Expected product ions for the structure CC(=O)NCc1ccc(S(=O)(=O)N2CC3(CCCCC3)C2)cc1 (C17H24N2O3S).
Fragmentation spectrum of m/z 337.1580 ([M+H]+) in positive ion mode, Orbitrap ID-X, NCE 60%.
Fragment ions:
ABUNDANT (above 30% of base peak): [79.054 [C6H7+],89.038 [C7H5+],106.065 [C7H8N+]]
LESS ABUNDANT (5-30%): [67.054 [C5H7+],81.070 [C6H9+],94.065 [C6H8N+],95.049,107.049,118.065 [C8H8N+],122.060,148.075 [C9H10NO+],164.070,214.159]
LOW ABUNDANCE (below 5%): [43.018 [C2H3O+],91.054 [C7H7+],109.101 [C8H13+]]
